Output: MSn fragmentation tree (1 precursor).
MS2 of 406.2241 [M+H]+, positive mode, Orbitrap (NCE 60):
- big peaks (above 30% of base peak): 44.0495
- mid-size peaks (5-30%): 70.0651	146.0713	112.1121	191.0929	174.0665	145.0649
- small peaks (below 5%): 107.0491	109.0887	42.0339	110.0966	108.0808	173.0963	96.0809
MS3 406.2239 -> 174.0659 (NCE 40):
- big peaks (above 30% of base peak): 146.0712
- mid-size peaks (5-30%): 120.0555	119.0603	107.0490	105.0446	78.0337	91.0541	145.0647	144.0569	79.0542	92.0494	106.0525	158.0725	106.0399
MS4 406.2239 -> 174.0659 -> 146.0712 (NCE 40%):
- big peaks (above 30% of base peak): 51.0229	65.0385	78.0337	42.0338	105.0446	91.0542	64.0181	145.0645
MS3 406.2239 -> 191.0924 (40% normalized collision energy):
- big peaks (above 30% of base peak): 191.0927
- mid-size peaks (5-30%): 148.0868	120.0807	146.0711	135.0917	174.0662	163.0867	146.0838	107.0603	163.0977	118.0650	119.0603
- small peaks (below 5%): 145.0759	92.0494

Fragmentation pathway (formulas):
C23H28N5O2+ -(C14H20N2O)-> C9H8N3O+ -(CO)-> C8H8N3+
C23H28N5O2+ -(C14H17NO)-> C9H11N4O+
FORMULA: C23H27N5O2
SMILES: Cc1cc(C(=O)NC2CC3(CCN(C)CC3)Oc3ccccc32)c2c(C)[nH]nc2n1
